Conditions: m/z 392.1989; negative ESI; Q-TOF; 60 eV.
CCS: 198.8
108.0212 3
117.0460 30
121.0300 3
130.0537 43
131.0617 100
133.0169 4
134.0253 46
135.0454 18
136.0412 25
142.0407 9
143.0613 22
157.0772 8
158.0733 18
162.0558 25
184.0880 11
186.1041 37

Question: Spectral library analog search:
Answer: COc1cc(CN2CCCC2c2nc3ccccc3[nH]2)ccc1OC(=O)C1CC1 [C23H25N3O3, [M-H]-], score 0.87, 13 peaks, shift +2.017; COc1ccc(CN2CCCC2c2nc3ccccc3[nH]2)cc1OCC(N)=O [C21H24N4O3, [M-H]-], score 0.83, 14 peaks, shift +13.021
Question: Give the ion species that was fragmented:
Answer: [M-H]-
Question: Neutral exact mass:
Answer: 393.2052
Question: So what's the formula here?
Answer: C23H27N3O3
Question: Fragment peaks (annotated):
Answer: 186.1041 C11H12N3-, 162.0558 C9H8NO2-, 131.0617 C8H7N2-, 130.0537 C8H6N2-, 117.0460 C7H5N2-
Question: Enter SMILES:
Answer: O(C(=O)CC)c1ccc(CN2CCCC2c2nc3ccccc3[nH]2)cc1OCC
